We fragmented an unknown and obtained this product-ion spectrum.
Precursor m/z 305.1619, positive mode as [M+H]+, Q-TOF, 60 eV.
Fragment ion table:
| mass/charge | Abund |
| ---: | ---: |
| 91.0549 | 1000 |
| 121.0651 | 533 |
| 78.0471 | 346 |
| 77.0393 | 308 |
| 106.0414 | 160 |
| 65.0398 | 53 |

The [M+H]+ assignment implies a neutral mass of 305.1619 - 1.0073 = 304.1546 Da.
Elemental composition C15H20N4O3 (+3.6 ppm, RDBE 8), picked from 22 formulas within 10 ppm.
Main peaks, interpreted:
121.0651 C8H9O+, loss of C7H12N4O2
106.0414 C5H4N3+, loss of C10H17NO3
91.0549 C7H7+, loss of C8H14N4O3; benzyl/tropylium
78.0471 C6H6+, loss of C9H15N4O3
77.0393 C6H5+, loss of C9H16N4O3; phenyl
Parts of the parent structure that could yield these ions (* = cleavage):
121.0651 *Cc1cccc(OC)c1
91.0549 *Cc1cccc(*)c1
78.0471 *c1cccc(*)c1
77.0393 *c1cccc(*)c1
This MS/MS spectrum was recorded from c1(C)nn(CC(=O)N(C)Cc2cccc(OC)c2)c(=O)n1C, which has the formula C15H20N4O3.
